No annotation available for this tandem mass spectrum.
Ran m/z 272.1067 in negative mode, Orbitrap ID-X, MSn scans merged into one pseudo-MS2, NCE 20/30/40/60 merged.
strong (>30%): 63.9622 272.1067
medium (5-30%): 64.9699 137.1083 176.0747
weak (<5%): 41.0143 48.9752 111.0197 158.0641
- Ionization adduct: [M-H]-
- Exact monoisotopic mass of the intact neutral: 273.1147
- What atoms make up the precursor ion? C11H18N3O3S-
- Product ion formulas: 176.0747 C7H14NO2S-, 64.9699 HO2S-, 63.9622 O2S-
- What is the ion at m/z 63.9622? O2S-
- Mass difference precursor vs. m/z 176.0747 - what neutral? C4H4N2O
- Identify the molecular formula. C11H19N3O3S
- Ring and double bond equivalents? 4
- What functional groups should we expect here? sulfonamide
- Which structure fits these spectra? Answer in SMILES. Cc1onc(N)c1S(=O)(=O)NC1CCCC1(C)C
